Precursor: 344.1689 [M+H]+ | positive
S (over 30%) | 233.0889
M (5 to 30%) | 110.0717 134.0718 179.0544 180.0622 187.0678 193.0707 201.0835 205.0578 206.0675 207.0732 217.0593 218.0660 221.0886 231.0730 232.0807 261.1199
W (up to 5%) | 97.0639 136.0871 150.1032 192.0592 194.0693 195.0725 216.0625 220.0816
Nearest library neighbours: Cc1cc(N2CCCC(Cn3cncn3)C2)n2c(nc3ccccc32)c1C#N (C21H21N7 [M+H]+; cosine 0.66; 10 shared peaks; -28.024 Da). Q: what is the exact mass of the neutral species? 343.1609. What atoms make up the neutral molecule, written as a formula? C18H19F2N5. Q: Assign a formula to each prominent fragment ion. 233.0889 C13H11F2N2+, 218.0660 C12H8F2N2+, 207.0732 C11H9F2N2+. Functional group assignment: benzene ring; pyridine; piperidine; aryl fluoride. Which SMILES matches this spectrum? Cc1cc(N2CCCC(c3nncn3C)C2)c2ccc(F)c(F)c2n1. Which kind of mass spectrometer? Bruker timsTOF Pro 2. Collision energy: 60 eV. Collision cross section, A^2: 174.7.
